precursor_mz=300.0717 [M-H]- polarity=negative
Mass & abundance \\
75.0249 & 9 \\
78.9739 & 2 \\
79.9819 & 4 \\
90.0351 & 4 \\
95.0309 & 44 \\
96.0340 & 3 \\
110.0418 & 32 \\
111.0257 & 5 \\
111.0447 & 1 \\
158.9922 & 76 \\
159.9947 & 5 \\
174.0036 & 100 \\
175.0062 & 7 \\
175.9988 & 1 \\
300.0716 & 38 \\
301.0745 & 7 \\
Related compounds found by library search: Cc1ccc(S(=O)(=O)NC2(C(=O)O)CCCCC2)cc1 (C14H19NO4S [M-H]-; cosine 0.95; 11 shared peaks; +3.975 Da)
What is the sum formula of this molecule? C13H16FNO4S
From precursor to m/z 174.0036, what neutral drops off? C7H10O2
Structure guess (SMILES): O=C(O)C1(NS(=O)(=O)c2cccc(F)c2)CCCCC1
Instrument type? Bruker timsTOF Pro 2
Energy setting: 20/40/60 eV combined
CCS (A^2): 163.7
